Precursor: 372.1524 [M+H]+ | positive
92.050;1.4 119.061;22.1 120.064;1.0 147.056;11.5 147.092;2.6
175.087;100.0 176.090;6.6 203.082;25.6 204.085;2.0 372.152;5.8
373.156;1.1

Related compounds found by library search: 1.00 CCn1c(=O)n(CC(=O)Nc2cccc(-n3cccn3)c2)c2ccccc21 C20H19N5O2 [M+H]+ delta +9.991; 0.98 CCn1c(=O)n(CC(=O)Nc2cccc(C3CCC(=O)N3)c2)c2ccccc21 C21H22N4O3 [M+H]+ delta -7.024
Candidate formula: C20H19F2N3O2
For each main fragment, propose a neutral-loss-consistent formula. 203.082 C11H11N2O2+, 119.061 C7H7N2+
Which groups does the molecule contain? amide; benzene ring; imidazole; aryl fluoride
Suggested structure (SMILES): CCn1c(=O)n(CC(=O)N2CCc3c(F)ccc(F)c3C2)c2ccccc21
Instrument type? Bruker timsTOF Pro 2
Which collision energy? 20/40/60 eV combined
Collision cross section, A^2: 185.4
